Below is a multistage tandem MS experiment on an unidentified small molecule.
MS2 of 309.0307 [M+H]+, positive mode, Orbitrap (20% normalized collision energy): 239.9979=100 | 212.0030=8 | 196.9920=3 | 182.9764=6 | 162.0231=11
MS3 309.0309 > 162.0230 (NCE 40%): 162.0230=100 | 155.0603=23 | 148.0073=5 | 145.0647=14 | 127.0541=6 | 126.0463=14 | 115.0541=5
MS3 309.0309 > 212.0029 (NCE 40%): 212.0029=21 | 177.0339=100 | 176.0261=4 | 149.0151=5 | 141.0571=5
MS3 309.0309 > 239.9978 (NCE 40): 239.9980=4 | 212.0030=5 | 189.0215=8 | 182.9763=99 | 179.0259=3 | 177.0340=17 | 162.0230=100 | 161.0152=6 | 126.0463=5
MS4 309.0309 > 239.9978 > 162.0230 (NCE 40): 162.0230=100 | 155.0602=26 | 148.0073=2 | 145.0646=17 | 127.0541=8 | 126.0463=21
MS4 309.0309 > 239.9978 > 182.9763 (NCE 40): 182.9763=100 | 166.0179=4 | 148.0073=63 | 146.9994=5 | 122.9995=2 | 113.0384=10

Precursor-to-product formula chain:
C13H11Cl2N4O+ -(C3H4ClN4O)-> C10H7Cl+
C13H11Cl2N4O+ -(C3H3N3O)-> C10H8Cl2N+
C13H11Cl2N4O+ -(C2H3N3)-> C11H8Cl2NO+ -(CHClNO)-> C10H7Cl+
C13H11Cl2N4O+ -(C2H3N3)-> C11H8Cl2NO+ -(C2H3NO)-> C9H5Cl2+
formula	C13H10Cl2N4O
smiles	Clc1ccc(Cl)c(-c2ccc(CNn3cnnc3)o2)c1
name	N-{[5-(2,5-dichlorophenyl)-2-furyl]methyl}-4H-1,2,4-triazol-4-amine
